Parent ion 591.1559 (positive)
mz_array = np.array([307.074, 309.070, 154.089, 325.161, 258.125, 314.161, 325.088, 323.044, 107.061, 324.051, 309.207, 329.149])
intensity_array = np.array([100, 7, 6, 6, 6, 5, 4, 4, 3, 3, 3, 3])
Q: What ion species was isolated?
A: [2M+Na]+
Q: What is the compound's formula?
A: C12H16N2O4S
Q: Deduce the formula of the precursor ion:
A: C24H32N4NaO8S2+
Q: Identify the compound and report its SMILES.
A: Cc1c(C(=O)N2CC(C)(O)C2)cccc1S(N)(=O)=O
Q: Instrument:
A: Bruker timsTOF Pro 2
Q: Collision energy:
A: stepped 20/40/60 eV
Q: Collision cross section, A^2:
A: 282.1
